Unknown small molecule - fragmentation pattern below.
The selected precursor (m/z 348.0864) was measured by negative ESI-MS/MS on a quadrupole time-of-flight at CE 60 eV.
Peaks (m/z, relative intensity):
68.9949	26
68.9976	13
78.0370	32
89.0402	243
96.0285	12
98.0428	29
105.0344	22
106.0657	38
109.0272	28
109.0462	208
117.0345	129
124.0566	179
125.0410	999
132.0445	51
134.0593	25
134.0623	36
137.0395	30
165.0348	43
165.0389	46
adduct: [M-H]-
formula: C15H15F4NO4
smiles: Cc1ccc(F)c(OCC(=O)N2CCC(C(=O)O)(C(F)(F)F)C2)c1
